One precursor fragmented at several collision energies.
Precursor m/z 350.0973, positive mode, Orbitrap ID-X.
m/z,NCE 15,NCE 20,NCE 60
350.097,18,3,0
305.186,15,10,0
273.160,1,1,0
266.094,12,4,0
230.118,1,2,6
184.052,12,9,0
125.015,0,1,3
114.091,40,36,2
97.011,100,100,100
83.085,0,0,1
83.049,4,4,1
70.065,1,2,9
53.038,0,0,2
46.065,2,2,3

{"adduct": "[M+H]+", "fragments": "266.094 C14H17ClNO2+; 184.052 C9H11ClNO+; 114.091 C6H12NO+; 97.011 C5H5S+", "formula": "C18H20ClNO2S", "smiles": "C1COCCC1N(Cc1cccs1)C(=O)Cc1ccccc1Cl"}
